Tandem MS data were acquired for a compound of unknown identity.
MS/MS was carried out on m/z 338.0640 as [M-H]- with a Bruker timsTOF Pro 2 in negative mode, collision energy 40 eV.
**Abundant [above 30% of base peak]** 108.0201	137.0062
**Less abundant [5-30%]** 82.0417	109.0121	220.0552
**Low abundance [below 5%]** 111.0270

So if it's [M-H]-, the molecule itself is 338.0640 + 1.0073 = 339.0713 Da.
Tolerance 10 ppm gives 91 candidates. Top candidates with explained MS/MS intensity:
C10H14FN3O9 -0.4 ppm, 100%
C14H17N3O3S2 +0.4 ppm, 100%
C19H11F2NO3 +1.7 ppm, 100%
C9H9F4N7O3 +2.9 ppm, 100%
C13H13N3O8 +3.0 ppm, 100%
Equally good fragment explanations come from C14H17N3O3S2 and C13H13N3O8. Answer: C14H17N3O3S2, with +0.4 ppm error and RDBE 8.
Main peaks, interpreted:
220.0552 C10H10N3OS-, loss of C4H6O2S
137.0062 C7H5OS-, loss of C7H11N3O2S
109.0121 C6H5S-, loss of C8H11N3O3S
108.0201 C4H2N3O-, loss of C10H14O2S2
82.0417 C3H4N3-, loss of C11H12O3S2
Candidate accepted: Cc1ccc(CC(=O)Nc2ccnn2C2CCS(=O)(=O)C2)s1, C14H17N3O3S2.
